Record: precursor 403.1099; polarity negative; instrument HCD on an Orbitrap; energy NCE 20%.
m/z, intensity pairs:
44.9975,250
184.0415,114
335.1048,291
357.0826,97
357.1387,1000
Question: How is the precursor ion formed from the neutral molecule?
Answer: [M+Cl]-
Question: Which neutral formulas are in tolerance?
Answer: C17H24N2O5S (-0.3 ppm), C15H18F2N6O3 (-0.9 ppm), C20H20F4O2 (+1.5 ppm); 52 CHNOPSFCl formulas within 5 ppm
Question: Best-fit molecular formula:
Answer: C17H24N2O5S
Question: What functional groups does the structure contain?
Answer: ester, amide, methoxy, thioether, benzene ring
Question: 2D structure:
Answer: c1ccc(C(=O)NCCC(=O)NC(CCSC)C(=O)OC)cc1OC
